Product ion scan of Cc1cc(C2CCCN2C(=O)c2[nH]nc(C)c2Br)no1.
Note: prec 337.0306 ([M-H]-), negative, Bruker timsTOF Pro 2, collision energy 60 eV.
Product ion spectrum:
     Ion m/z Relative [%]   annotation
     82.0298          100      C4H4NO-
     78.9191           58          Br-
    158.9565            9    C4H4BrN2-
Collision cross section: 169.5
